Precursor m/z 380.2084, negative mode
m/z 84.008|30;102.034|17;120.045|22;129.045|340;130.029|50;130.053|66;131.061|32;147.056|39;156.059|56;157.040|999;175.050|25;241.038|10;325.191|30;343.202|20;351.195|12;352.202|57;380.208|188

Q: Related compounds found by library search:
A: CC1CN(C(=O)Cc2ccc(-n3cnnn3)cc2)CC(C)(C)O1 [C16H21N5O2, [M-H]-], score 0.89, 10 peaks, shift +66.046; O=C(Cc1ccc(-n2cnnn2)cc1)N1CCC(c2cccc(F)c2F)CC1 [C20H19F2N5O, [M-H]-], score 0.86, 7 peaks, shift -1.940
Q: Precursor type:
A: [M-H]-
Q: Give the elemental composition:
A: C21H27N5O2
Q: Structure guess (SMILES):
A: CC1(C)CN(C(=O)Cc2ccc(-n3cnnn3)cc2)CC2(CC3CCC2C3)O1
Q: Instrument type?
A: Orbitrap ID-X
Q: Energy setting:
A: NCE 20/30/60 merged
